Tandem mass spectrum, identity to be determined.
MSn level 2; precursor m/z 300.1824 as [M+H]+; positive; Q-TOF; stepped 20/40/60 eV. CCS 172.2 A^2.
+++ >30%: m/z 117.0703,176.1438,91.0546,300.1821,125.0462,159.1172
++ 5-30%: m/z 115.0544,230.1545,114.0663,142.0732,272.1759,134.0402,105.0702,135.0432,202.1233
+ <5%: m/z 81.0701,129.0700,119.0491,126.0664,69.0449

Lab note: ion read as [M+H]+, so M = 300.1824 - 1.0073 = 299.1751 Da.
Of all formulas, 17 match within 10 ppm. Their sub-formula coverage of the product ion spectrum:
C16H21N5O +1.7 ppm, 98%
C13H22FN5O2 -2.1 ppm, 89%
C13H25N5OS -9.6 ppm, 85%
Given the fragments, C16H21N5O is the most plausible formula (+1.7 ppm; RDBE 9).
Explaining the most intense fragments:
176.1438 C12H18N+, loss of C4H4N4O
159.1172 C12H15+, loss of C4H7N5O
125.0462 C4H5N4O+, loss of C12H17N
117.0703 C9H9+, loss of C7H13N5O
91.0546 C7H7+, loss of C9H15N5O; benzyl/tropylium
Assigned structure CC1CCC(c2ccccc2)N(C(=O)CCc2nn[nH]n2)C1; molecular formula C16H21N5O.
